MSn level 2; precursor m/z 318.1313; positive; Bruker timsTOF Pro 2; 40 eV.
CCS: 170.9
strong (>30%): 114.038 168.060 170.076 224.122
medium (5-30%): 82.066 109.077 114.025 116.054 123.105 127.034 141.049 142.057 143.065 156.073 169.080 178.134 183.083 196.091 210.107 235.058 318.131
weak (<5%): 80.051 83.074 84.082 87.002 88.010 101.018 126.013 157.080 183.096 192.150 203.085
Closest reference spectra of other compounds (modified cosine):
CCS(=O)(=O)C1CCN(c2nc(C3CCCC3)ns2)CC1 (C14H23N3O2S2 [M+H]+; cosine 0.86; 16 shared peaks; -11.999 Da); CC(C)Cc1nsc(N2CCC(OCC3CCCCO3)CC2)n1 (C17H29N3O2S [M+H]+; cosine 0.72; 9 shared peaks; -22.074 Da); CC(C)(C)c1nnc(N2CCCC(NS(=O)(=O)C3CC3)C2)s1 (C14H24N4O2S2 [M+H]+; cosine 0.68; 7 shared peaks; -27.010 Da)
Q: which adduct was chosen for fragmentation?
[M+H]+
What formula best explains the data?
C13H23N3O2S2
For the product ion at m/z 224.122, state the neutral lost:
C2H6O2S
Sum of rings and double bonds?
4
SMILES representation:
CCS(=O)(=O)C1CCN(c2nc(C(C)(C)C)ns2)CC1
Name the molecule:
1-(3-tert-butyl-1,2,4-thiadiazol-5-yl)-4-(ethanesulfonyl)piperidine
